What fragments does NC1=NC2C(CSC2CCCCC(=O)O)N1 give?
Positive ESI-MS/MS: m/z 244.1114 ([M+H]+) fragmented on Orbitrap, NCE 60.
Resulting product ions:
55.0542	304	C4H7+
60.0556	264	CH6N3+
79.0541	380	C6H7+
96.0555	940	C4H6N3+
97.0106	497	C5H5S+
101.0167	299	C3H5N2S+
105.0698	351	C8H9+
110.0712	377	C5H8N3+
123.0263	999	C7H7S+
139.0576	340	C8H11S+
180.1134	335	C9H14N3O+
226.1014	474	C10H16N3OS+
